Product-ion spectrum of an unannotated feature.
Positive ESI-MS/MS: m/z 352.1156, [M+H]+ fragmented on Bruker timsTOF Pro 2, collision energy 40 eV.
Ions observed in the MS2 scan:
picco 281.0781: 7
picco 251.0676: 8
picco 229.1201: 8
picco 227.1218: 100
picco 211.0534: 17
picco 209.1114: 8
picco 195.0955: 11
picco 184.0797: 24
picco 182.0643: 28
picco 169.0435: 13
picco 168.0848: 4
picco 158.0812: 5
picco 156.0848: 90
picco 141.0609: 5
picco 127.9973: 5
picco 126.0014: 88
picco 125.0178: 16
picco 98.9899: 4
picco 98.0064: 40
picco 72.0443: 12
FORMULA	C16H21N3O2S2
SMILES	CC(C)(C)c1csc(C2CN(C(=O)Cc3cncs3)CCO2)n1
